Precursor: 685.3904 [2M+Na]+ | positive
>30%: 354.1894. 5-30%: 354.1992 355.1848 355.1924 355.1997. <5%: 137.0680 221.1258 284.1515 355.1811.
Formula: C17H25N5O2
Name: N-[(1S,3R)-3-[(5-ethyl-1,3,4-oxadiazol-2-yl)methyl]cyclopentyl]-1,3,5-trimethyl-1H-pyrazole-4-carboxamide
Smiles: Cn1nc(C)c(C(=O)NC2CCC(Cc3nnc(CC)o3)C2)c1C
Instrument: Bruker timsTOF Pro 2
Collision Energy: 60 eV
Ccs: 253.6
